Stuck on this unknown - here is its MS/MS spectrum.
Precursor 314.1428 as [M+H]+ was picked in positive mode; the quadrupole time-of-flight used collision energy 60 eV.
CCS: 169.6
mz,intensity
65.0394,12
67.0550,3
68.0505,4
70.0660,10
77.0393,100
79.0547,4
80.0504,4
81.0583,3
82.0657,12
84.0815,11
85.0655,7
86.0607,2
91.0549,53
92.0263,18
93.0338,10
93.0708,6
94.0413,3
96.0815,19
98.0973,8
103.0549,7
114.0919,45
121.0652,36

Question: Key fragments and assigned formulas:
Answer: 114.0919 C6H12NO+; 91.0549 C7H7+; 77.0393 C6H5+
Question: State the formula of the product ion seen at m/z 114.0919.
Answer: C6H12NO+
Question: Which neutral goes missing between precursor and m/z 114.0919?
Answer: C9H12O3S
Question: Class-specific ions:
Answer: 84.0815 = tetrahydropyridinium (piperidine type); 77.0393 = phenyl
Question: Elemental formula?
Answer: C15H23NO4S
Question: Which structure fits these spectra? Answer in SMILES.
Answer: CCOc1cccc(S(=O)(=O)N2CCCC(COC)C2)c1
